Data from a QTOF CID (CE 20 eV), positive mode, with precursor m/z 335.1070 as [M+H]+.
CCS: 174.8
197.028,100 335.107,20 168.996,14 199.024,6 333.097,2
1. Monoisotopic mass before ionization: 334.0987
2. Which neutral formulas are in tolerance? C8H18Cl2F2N8 (-0.7 ppm), C16H18N2O4S (+3.0 ppm), C9H15FN8O3S (+7.6 ppm); 90 CHNOPSFCl formulas within 10 ppm
3. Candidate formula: C16H18N2O4S
4. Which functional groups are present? amide, sulfone, methoxy, benzene ring, pyridine
5. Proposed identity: 2-(ethanesulfonyl)-N-(6-methoxypyridin-3-yl)-N-methylbenzamide
6. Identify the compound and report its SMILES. n1cc(N(C)C(=O)c2ccccc2S(=O)(=O)CC)ccc1OC
